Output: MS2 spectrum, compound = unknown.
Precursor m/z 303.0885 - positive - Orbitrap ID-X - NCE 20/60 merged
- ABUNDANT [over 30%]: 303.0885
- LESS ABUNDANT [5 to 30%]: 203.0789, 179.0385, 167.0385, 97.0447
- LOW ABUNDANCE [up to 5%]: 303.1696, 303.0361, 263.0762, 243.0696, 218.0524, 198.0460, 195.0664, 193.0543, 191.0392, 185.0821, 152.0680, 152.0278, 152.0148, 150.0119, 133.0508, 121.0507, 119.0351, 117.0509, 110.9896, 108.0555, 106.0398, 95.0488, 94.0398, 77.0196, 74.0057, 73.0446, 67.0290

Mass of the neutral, [M+H]+ basis: 303.0885 - 1.0073 = 302.0812 Da
Entry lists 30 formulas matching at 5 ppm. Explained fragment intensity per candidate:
C12H13F3N4S -0.3 ppm, 91%
C10H10N10S +0.5 ppm, 73%
C9H14F4N4OS -4.0 ppm, 62%
C11H12F2N4O4 -4.8 ppm, 65%
The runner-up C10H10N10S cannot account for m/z 97.0447, which C12H13F3N4S explains as C6H6F+.
Assigned: C12H13F3N4S; ppm error -0.3; rings + double bonds 7.
Fragments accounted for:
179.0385 C7H7N4S+, loss of C5H7F3
167.0385 C6H7N4S+, loss of C6H7F3
150.0119 C6H4N3S+, loss of C6H10F3N
97.0447 C6H6F+, loss of C6H8F2N4S
Cleaved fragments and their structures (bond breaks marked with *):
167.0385 *N(*)c1nc(SC)ncc1C#N
150.0119 *c1nc(SC)ncc1C#N
Output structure n1c(SC)ncc(C#N)c1N1CCC(C(F)(F)F)CC1, formula C12H13F3N4S.
